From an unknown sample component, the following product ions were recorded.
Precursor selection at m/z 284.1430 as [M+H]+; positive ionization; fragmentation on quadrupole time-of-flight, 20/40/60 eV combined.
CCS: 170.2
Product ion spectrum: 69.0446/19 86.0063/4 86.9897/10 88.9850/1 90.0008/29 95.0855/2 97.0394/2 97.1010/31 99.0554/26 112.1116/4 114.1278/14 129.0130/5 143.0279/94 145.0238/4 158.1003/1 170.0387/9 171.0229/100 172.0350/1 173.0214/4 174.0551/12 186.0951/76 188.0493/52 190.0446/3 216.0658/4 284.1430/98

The [M+H]+ assignment implies a neutral mass of 284.1430 - 1.0073 = 283.1357 Da.
The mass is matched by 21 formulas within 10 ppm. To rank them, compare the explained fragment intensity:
C13H21N3O2S +1.0 ppm, 93%
C12H23ClFNO3 +2.4 ppm, 60%
C11H23FNO4P +3.0 ppm, 60%
C8H22ClN7S +4.0 ppm, 47%
Only C13H21N3O2S explains m/z 186.0951, assigning it to C9H16NOS+; C12H23ClFNO3 does not.
Most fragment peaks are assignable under C13H21N3O2S, so it is kept (+1.0 ppm, RDBE 5).
Interpretation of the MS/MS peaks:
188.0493 C6H10N3O2S+, loss of C7H12
186.0951 C9H16NOS+, loss of C4H6N2O
171.0229 C6H7N2O2S+, loss of C7H15N
143.0279 C5H7N2OS+, loss of C8H15NO
99.0554 C4H7N2O+, loss of C9H15NOS
97.1010 C7H13+, loss of C6H9N3O2S
90.0008 C2H4NOS+, loss of C11H18N2O
What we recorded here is 2-{[(3-methyl-1,2,4-oxadiazol-5-yl)methyl]sulfanyl}-N-(4-methylcyclohexyl)acetamide, with formula C13H21N3O2S and SMILES Cc1noc(CSCC(=O)NC2CCC(C)CC2)n1.
